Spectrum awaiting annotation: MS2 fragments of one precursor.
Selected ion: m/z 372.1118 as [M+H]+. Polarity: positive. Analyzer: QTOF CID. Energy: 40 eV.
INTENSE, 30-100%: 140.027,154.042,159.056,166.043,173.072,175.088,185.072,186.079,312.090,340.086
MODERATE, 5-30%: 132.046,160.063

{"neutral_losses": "CH4O (methanol) to 340.086", "formula": "C19H18ClN3O3", "rdbe": "12", "smiles": "COCc1nc2cc(NC3CCN(c4cccc(Cl)c4)C3=O)ccc2o1"}
